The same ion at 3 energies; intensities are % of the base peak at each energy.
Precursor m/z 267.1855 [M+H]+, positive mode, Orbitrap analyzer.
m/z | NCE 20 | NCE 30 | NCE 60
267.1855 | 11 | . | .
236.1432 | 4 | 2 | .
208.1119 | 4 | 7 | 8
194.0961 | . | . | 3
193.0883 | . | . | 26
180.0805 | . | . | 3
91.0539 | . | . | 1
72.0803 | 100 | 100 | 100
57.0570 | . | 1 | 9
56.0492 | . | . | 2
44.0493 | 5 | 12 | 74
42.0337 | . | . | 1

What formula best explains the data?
C18H22N2
Which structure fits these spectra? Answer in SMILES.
CNCCCN1c2ccccc2CCc2ccccc21
Proper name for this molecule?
desipramine
